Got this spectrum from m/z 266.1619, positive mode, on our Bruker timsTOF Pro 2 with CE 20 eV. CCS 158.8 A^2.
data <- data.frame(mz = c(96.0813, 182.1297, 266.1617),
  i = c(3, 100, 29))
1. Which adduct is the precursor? [M+H]+
2. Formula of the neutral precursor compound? C12H19N5O2
3. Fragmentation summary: 182.1297 C9H16N3O+; 96.0813 C6H10N+
4. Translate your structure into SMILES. Cc1noc(CN2CCCC(N3CCNC3=O)C2)n1
